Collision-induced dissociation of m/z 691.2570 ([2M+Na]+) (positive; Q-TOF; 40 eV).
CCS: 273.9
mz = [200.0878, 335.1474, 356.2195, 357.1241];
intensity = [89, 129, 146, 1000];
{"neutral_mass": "334.1351", "formula": "C17H22N2O3S", "precursor_ion": "C34H44N4NaO6S2+", "fragments": "357.1241 C17H22N2NaO3S+"}
